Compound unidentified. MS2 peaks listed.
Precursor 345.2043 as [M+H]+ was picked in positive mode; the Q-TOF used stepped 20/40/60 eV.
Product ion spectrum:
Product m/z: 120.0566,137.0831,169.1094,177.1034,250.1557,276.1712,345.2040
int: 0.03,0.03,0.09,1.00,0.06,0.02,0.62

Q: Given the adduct [M+H]+, what is the neutral mass? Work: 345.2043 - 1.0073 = 344.1970 Da.
Q: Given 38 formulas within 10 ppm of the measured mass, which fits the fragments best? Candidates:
C14H25FN6O3 -0.6 ppm, 100%
C15H29N4O3P -2.0 ppm, 98%
C17H24N6O2 +2.8 ppm, 100%
C14H28N6O2S -7.0 ppm, 100%
Fragment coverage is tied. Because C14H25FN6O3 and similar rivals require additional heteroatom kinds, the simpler C17H24N6O2 is chosen (+2.8 ppm; RDBE 9).
Product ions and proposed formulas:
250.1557 C13H20N3O2+, loss of C4H5N3
177.1034 C10H13N2O+, loss of C7H12N4O
169.1094 C7H13N4O+, loss of C10H12N2O
120.0566 C6H6N3+, loss of C11H19N3O2
These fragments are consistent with 5-[(2S,4R)-1-(3-cyclohexyl-1H-pyrazole-5-carbonyl)-4-methoxypyrrolidin-2-yl]-1H-1,2,4-triazole, C17H24N6O2 (COC1CC(c2ncn[nH]2)N(C(=O)c2cc(C3CCCCC3)n[nH]2)C1).
